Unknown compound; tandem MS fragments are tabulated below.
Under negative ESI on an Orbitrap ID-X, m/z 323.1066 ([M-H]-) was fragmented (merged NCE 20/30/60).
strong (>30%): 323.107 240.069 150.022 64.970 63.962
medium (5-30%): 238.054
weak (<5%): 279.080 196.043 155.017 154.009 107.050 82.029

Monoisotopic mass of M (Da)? 324.1144. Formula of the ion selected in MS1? C15H19N2O4S-. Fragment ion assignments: 150.022 C4H8NO3S-, 64.970 HO2S-, 63.962 O2S-. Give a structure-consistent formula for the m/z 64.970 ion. HO2S-. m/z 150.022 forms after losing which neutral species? C11H11NO. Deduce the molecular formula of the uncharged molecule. C15H20N2O4S. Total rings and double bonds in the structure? 7. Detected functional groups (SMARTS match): amide; sulfonamide; benzene ring; morpholine. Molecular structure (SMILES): Cc1ccc(S(=O)(=O)N2CCOCC2)cc1C(=O)NC1CC1.
